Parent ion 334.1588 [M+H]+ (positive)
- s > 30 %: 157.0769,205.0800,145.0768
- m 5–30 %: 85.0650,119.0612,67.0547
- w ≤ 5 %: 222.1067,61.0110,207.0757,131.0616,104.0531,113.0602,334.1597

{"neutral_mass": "333.1511", "formula": "C17H23N3O2S", "smiles": "CSCCC(NC(=O)C1CCOCC1)c1nc2ccccc2[nH]1", "instrument": "Bruker timsTOF Pro 2", "collision_energy": "40 eV", "ccs": "181.7"}
